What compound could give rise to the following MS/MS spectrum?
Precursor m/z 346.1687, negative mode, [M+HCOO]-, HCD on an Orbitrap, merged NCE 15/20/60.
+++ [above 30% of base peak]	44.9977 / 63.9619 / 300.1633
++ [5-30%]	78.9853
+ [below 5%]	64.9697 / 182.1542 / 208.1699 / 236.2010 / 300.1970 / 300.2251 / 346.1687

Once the [M+HCOO]- adduct is accounted for, M = 346.1687 - 44.9982 = 301.1705 Da.
Filtering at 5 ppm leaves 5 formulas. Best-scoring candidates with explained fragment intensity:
C16H20FN5 +0.7 ppm, 75%
C12H25F2NO5 +1.4 ppm, 72%
C15H27NO3S -2.2 ppm, 99%
C8H24FN7O2S +2.9 ppm, 50%
C13H21F2N5O -3.1 ppm, 75%
Annotation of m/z 63.9619 as O2S- requires C15H27NO3S; C16H20FN5 cannot supply it.
Result: C15H27NO3S explains the most MS/MS signal at -2.2 ppm, RDBE 3.
Reading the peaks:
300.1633 C15H26NO3S-, loss of formic acid from the adduct (CH2O2)
182.1542 C11H20NO-, loss of C5H8O4S
78.9853 CH3O2S-, loss of C15H25NO3
63.9619 O2S-, loss of C16H28NO3
Annotated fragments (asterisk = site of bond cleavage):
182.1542 *NC(=O)C1CCC(CCCC)CC1
Annotation: CCCCC1CCC(C(=O)NC2CCS(=O)(=O)C2)CC1, C15H27NO3S
